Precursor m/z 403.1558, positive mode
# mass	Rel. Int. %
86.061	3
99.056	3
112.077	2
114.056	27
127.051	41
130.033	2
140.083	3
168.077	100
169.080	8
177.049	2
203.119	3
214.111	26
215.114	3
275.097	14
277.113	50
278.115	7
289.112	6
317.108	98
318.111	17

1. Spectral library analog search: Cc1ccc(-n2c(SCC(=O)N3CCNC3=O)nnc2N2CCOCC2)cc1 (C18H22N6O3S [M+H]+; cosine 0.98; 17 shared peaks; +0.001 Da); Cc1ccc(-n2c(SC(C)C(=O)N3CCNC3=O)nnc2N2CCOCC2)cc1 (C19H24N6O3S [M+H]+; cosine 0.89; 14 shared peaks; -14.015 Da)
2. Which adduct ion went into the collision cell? [M+H]+
3. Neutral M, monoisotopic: 402.1474
4. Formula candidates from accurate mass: C18H22N6O3S (+2.8 ppm), C21H24FN2O3P (-5.8 ppm), C12H27ClN6O5S (+8.2 ppm); 145 CHNOPSFCl formulas within 10 ppm
5. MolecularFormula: C18H22N6O3S
6. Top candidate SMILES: Cc1ccccc1-n1c(SCC(=O)N2CCNC2=O)nnc1N1CCOCC1
7. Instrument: Bruker timsTOF Pro 2
8. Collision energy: 40 eV
9. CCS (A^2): 194.8
